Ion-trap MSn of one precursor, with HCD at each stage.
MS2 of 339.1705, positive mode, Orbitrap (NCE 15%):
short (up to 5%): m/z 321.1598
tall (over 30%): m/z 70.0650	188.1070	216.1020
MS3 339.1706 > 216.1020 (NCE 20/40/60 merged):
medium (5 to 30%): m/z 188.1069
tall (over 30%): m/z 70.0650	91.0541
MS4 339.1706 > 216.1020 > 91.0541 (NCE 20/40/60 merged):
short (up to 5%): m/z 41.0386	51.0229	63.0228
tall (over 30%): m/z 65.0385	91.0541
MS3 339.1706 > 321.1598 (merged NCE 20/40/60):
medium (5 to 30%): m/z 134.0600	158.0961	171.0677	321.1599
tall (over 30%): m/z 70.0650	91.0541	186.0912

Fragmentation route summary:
C20H23N2O3+ -(C7H9NO)-> C13H14NO2+ -(C6H7NO2)-> C7H7+
C20H23N2O3+ -(H2O)-> C20H21N2O2+
{"adduct": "[M+H]+", "formula": "C20H22N2O3", "smiles": "Cc1ccc(NC(=O)C2CCCN2C(=O)Cc2ccccc2)c(O)c1"}
